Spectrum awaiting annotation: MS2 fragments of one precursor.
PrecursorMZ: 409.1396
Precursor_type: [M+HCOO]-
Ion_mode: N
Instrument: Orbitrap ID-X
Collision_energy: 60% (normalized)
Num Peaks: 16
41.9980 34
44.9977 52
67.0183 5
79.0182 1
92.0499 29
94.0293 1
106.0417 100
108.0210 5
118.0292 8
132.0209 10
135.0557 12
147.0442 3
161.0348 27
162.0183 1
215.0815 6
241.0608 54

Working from [M+HCOO]-: M = 409.1396 - 44.9982 = 364.1414 Da.
Entry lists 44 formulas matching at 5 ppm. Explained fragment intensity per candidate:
C16H21ClN6O2 -0.1 ppm, 100%
C15H21N6O3P +0.3 ppm, 100%
C14H17FN8O3 +1.7 ppm, 100%
C12H19F3N8S +2.3 ppm, 100%
C21H20N2O4 -2.5 ppm, 100%
Coverage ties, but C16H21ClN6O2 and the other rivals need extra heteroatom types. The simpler C21H20N2O4 is right (-2.5 ppm; RDBE 13).
Proposed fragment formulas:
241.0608 C13H9N2O3-, loss of C9H12O3
215.0815 C12H11N2O2-, loss of C10H10O4
161.0348 C8H5N2O2-, loss of C14H16O4
135.0557 C7H7N2O-, loss of C15H14O5
132.0209 C8H4O2-, loss of C14H17N2O4
118.0292 C7H4NO-, loss of C15H17NO5
106.0417 C7H6O-, loss of C15H15N2O5
92.0499 C6H6N-, loss of C16H15NO6
41.9980 CNO-, loss of C21H21NO5; cyanate
Annotated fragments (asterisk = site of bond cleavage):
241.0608 *C(=O)Nc1cccc(C(=O)NCc2ccco2)c1
215.0815 *Nc1cccc(C(=O)NCc2ccco2)c1
161.0348 *NC(=O)c1cccc(NC(*)=O)c1
135.0557 *NC(=O)c1cccc(N*)c1
Hence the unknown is COc1ccc(CC(=O)Nc2cccc(C(=O)NCc3ccco3)c2)cc1, corresponding to C21H20N2O4.
